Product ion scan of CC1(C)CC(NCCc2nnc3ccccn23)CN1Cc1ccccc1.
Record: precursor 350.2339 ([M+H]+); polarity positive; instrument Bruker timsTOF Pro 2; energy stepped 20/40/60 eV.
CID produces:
S > 30 %: m/z 91.055 [C7H7+]	133.064 [C7H7N3+]	134.071 [C7H8N3+]	146.072 [C8H8N3+]	294.172 [C17H20N5+]	350.235 [C21H28N5+]
M 5–30 %: m/z 161.108 [C10H13N2+]	163.098 [C8H11N4+]
CCS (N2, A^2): 181.0
